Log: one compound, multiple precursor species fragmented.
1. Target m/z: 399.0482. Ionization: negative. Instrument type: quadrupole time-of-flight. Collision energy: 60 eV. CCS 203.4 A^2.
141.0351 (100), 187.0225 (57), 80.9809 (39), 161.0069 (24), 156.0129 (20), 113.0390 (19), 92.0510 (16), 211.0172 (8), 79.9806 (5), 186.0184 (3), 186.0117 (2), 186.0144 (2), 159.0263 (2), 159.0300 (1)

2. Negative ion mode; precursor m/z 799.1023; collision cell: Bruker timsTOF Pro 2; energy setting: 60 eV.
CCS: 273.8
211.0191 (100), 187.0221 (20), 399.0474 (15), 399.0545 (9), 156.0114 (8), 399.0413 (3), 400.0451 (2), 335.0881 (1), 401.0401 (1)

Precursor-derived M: 400.0555 from 399.0482 as [M-H]-; 400.0548 from 799.1023 as [2M-H]-.
formula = C19H16N2O4S2
fragments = from the [2M-H]- precursor, 187.0221 C11H7OS-; 156.0114 C6H6NO2S-
smiles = NS(=O)(=O)c1ccc(CNC(=O)c2cc3c(s2)-c2ccccc2OC3)cc1
